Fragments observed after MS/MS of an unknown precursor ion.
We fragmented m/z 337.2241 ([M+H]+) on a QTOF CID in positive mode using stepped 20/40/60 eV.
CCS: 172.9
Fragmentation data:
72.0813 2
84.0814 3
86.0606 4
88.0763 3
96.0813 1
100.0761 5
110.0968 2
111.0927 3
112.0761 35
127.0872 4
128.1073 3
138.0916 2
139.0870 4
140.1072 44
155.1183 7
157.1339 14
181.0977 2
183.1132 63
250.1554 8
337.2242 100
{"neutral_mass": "336.2161", "precursor_ion": "C17H29N4O3+", "fragments": "250.1554 C13H20N3O2+, 183.1132 C9H15N2O2+, 157.1339 C8H17N2O+, 140.1072 C8H14NO+, 112.0761 C6H10NO+", "neutral_losses": "C4H9NO (morpholine) to 250.1554", "diagnostic_ions": "100.0761 = methylene-morpholinium", "formula": "C17H28N4O3", "rdbe": "6", "groups": "lactam; tertiary amine; urea; morpholine", "smiles": "O=C(NCC1CC(=O)N(C2CC2)C1)NCC1(N2CCOCC2)CC1"}
